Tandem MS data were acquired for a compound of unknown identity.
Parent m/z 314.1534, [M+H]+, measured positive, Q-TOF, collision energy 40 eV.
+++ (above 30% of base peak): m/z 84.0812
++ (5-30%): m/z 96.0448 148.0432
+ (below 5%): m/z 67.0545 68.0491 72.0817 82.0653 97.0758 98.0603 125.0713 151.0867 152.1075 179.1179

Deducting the [M+H]+ adduct from the precursor gives 314.1534 - 1.0073 = 313.1461 Da.
Note: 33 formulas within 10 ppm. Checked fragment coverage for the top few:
C14H23N3O3S +0.4 ppm, 100%
C12H17F2N7O -0.5 ppm, 100%
C14H21ClFN5 -2.6 ppm, 100%
C15H16FN7 +3.2 ppm, 100%
C14H20FN3O4 +7.5 ppm, 100%
Explained-intensity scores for C14H23N3O3S and C15H16FN7 are indistinguishable; the molecular formula is C14H23N3O3S (+0.4 ppm, RDBE 5).
Subformula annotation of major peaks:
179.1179 C10H15N2O+, loss of C4H9NO2S
148.0432 C5H10NO2S+, loss of C9H14N2O
125.0713 C6H9N2O+, loss of C8H15NO2S
96.0448 C5H6NO+, loss of C9H18N2O2S
84.0812 C5H10N+, loss of C9H14N2O3S; tetrahydropyridinium (piperidine type)
Putative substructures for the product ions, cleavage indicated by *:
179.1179 *C1CCN(C(=O)CCCC#N)CC1
96.0448 *C(=O)CCCC#N
84.0812 *C1CCN(*)CC1
Correct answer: N#CCCCC(=O)N1CCC(S(=O)(=O)N2CCCC2)CC1 with formula C14H23N3O3S
